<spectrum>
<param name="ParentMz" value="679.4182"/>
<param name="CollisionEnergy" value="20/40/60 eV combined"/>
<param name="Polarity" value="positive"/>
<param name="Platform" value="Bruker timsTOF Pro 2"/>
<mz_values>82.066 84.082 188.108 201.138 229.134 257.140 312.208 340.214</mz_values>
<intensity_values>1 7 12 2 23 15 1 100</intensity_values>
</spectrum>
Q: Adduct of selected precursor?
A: [2M+H]+
Q: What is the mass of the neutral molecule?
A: 339.2059
Q: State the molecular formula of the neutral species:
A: C19H25N5O
Q: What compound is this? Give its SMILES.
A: Cc1c(C(=O)N2CC(C)Cc3ccccc32)nnn1C1CCNCC1
